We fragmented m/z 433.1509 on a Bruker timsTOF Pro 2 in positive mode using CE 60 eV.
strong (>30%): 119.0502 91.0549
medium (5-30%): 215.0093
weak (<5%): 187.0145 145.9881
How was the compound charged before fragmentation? [M+H]+
Which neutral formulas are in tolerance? C16H34ClN2O3PS2 (-0.2 ppm), C21H22F2N4O2S (+1.1 ppm), C17H18F2N10S (+7.3 ppm), C11H25F5N6O2S2 (+8.3 ppm); 226 CHNOPSFCl formulas within 10 ppm
Give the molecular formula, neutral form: C21H22F2N4O2S
Give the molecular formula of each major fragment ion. 215.0093 C8H5F2N2OS+
Which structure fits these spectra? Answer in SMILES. Cc1ccc(C(=O)N2CCC(NC(=O)c3cc4c(C(F)F)nn(C)c4s3)CC2)cc1
